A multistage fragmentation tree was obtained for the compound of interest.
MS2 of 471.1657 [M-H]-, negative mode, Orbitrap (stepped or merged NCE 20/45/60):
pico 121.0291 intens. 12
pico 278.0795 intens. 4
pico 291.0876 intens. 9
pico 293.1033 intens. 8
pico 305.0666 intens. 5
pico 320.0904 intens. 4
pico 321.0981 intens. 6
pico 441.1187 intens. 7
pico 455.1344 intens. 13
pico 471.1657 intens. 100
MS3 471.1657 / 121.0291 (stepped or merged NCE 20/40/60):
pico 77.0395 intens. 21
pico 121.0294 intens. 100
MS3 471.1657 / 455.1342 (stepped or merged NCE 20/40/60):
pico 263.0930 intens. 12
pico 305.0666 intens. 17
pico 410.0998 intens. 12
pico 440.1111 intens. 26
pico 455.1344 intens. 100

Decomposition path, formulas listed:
C26H23N4O5-, minus C19H18N4O3 gives C7H5O2-
C26H23N4O5-, minus CH4 gives C25H19N4O5-
formula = C26H24N4O5
class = Benzenoids > Benzene and substituted derivatives > Anilides
smiles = c1cc(C(=O)OC)ccc1C(=O)Nc1cccc(-c2nc(NC)nc3cc(OC)c(OC)cc23)c1
name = Lotamilast
